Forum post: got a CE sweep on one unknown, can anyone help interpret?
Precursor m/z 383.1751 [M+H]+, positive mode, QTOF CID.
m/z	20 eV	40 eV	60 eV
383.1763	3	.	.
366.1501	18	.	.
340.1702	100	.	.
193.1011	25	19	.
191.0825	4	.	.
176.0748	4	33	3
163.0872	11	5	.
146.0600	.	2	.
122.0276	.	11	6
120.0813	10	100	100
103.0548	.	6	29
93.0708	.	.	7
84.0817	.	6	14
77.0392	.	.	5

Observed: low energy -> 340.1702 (C16H26N3O3S+) base peak; high energy -> 120.0813 (C8H10N+) base peak.
fragments: 366.1501 C17H24N3O4S+, 340.1702 C16H26N3O3S+, 176.0748 C7H14NO2S+, 163.0872 C9H11N2O+, 122.0276 C3H8NO2S+, 120.0813 C8H10N+, 103.0548 C8H7+, 84.0817 C5H10N+
formula: C17H26N4O4S
smiles: CCS(=O)(=O)N1CCC(NC(=O)C(Cc2ccccc2)NC(N)=O)CC1
